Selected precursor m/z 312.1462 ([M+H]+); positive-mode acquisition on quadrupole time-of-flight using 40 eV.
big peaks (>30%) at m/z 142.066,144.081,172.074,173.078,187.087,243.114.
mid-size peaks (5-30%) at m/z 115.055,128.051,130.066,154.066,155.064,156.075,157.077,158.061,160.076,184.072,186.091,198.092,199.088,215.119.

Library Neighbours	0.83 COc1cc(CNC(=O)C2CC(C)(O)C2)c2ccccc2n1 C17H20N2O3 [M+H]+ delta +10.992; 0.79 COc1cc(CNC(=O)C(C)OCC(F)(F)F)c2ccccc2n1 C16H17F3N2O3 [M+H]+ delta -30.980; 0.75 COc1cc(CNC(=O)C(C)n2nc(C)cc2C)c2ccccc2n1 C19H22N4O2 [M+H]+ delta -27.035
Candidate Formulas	C13H26FNO2S2 (+0.1 ppm), C16H17N5O2 (+2.2 ppm), C14H22N3O3P (-3.1 ppm), C16H25NOS2 (+3.8 ppm), C11H17F4N5O (+6.4 ppm); 28 CHNOPSFCl formulas within 10 ppm
Formula	C16H17N5O2
Precursor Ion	C16H18N5O2+
Rdbe	11
Name	N-[(2-methoxyquinolin-4-yl)methyl]-2-(1H-1,2,4-triazol-1-yl)propanamide
Smiles	COc1cc(CNC(=O)C(C)n2cncn2)c2ccccc2n1
